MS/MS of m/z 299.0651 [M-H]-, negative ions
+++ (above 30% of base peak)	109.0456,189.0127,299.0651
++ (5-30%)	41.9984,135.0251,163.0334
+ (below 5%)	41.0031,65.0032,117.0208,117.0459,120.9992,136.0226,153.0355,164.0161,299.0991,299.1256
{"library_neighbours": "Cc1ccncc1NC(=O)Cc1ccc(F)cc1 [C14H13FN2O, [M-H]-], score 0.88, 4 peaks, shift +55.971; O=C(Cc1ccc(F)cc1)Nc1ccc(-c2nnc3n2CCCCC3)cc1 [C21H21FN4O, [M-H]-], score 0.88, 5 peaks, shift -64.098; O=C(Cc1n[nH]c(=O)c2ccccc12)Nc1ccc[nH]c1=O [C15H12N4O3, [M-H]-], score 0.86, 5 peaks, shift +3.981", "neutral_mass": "300.0733", "formula": "C16H13FN2OS", "diagnostic_ions": "41.9984 = cyanate", "groups": "amide; benzene ring; thiazole; aryl fluoride", "smiles": "Cc1nc2ccc(NC(=O)Cc3ccc(F)cc3)cc2s1", "instrument": "Orbitrap ID-X, MSn scans merged into one pseudo-MS2", "collision_energy": "merged NCE 20/30/40/60"}
